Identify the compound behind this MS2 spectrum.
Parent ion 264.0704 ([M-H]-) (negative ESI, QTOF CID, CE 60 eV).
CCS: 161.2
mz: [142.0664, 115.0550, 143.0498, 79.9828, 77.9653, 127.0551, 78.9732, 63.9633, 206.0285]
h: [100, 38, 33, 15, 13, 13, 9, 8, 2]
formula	C13H15NO3S
smiles	c12ccccc1cc(S(=O)(=O)NCC(C)O)cc2
